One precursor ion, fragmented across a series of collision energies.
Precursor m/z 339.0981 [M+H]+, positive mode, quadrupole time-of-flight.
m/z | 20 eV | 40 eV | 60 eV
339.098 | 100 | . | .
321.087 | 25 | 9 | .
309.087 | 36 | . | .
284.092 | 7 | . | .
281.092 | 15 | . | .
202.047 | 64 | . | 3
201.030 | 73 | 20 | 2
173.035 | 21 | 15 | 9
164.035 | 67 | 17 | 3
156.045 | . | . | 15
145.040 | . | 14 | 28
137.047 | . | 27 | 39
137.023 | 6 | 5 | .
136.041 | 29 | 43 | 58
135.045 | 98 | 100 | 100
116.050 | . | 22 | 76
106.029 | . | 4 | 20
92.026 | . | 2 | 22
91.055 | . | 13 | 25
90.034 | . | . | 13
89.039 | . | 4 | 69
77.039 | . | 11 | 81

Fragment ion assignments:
321.087 C18H13N2O4+, 309.087 C17H13N2O4+, 281.092 C16H13N2O3+, 201.030 C10H5N2O3+, 173.035 C9H5N2O2+, 164.035 C8H6NO3+, 156.045 C10H6NO+, 137.047 C7H7NO2+
Formula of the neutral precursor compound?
C18H14N2O5
Suggested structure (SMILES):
c1cccc(OC)c1-c1cc(C(=O)Nc2ccc3c(c2)OCO3)no1
